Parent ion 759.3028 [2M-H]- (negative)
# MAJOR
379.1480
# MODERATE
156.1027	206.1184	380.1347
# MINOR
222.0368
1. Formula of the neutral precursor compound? C19H22F2N2O4
2. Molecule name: 3-{1-[1-(3,5-difluorophenyl)-5-oxopyrrolidine-3-carbonyl]piperidin-3-yl}propanoic acid
3. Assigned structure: O=C1CC(C(=O)N2CCCC(CCC(=O)O)C2)CN1c1cc(F)cc(F)c1
4. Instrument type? Bruker timsTOF Pro 2
5. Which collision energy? stepped 20/40/60 eV
6. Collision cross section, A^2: 257.6
